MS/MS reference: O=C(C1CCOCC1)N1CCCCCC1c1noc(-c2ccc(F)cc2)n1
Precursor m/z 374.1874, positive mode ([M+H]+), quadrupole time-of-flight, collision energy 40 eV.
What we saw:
Tall (above 30% of base peak)	98.0971 [C6H12N+]
Medium (5-30%)	85.0653 [C5H9O+], 123.0245, 262.1355 [C14H17FN3O+]
